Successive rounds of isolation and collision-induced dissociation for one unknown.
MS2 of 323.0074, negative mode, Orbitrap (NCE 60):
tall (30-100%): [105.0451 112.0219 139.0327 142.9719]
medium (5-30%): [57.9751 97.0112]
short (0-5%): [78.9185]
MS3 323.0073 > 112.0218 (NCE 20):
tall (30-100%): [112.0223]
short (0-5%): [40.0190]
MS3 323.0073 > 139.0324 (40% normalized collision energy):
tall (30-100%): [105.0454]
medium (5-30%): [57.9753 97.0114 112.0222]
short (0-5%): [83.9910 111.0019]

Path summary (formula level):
C14H12ClN2OS2- -(C9H6ClNOS)-> C5H6NS-
Anyone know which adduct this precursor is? [M-H]-
Neutral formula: C14H13ClN2OS2
Top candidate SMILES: O=C(CSc1ccc(Cl)cc1)Nc1nc2c(s1)CCC2
